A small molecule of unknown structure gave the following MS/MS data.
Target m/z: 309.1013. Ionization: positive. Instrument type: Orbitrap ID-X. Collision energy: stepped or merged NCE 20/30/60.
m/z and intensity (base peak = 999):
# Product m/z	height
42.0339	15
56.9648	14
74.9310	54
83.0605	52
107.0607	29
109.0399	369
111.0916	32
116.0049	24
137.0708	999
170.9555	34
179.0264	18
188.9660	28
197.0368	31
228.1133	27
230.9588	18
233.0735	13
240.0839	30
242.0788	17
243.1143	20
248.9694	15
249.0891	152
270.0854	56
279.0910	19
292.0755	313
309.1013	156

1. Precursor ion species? [M+H]+
2. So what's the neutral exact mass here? 308.0943
3. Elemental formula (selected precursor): C13H17N4O3S+
4. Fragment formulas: 292.0755 C13H14N3O3S+, 137.0708 C7H9N2O+, 111.0916 C6H11N2+, 109.0399 C5H5N2O+, 83.0605 C4H7N2+
5. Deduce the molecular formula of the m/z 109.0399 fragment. C5H5N2O+
6. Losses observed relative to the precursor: H3N (ammonia) to 292.0755
7. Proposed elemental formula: C13H16N4O3S
8. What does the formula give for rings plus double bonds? 8
9. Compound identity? 1-ethyl-5-methyl-N-(4-sulfamoylphenyl)-1H-pyrazole-4-carboxamide
10. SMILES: CCn1ncc(C(=O)Nc2ccc(S(N)(=O)=O)cc2)c1C
